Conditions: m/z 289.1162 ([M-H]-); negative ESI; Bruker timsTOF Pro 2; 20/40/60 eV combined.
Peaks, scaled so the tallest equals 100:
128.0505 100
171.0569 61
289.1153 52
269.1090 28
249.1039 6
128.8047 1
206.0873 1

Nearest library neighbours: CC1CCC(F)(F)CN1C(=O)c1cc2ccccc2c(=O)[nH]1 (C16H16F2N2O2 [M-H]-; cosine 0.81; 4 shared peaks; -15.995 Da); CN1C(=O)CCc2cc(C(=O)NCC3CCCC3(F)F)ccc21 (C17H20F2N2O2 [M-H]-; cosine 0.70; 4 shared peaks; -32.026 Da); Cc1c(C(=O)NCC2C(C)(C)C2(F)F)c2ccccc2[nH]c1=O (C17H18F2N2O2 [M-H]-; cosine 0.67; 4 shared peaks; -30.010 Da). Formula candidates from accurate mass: C16H16F2N2O (+1.4 ppm), C8H15FN8O3 (-5.6 ppm), C9H19N6O3P (-7.4 ppm); 27 CHNOPSFCl formulas within 10 ppm. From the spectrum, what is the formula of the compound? C16H16F2N2O. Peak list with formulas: 269.1090 C16H14FN2O-, 249.1039 C16H13N2O-, 171.0569 C10H7N2O-, 128.0505 C9H6N-. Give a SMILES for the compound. O=C(NCCC1CC(F)(F)C1)c1ccnc2ccccc12.
